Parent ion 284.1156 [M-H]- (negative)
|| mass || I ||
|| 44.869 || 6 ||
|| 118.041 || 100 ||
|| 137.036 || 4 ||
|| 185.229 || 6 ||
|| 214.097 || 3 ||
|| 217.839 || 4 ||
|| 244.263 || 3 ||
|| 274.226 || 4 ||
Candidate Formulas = C14H15N5O2 (+1.1 ppm), C12H20N3O3P (-4.7 ppm), C9H15F4N5O (+5.6 ppm); 21 CHNOPSFCl formulas within 10 ppm
Formula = C14H15N5O2
Fragments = 214.097 C12H12N3O-; 137.036 C6H5N2O2-; 118.041 C6H4N3-
Groups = nitrile, pyridine
Smiles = Cc1noc(C2OCCC2CNc2ccc(C#N)nc2)n1
Instrument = Bruker timsTOF Pro 2
Collision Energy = stepped 20/40/60 eV
Ccs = 189.5
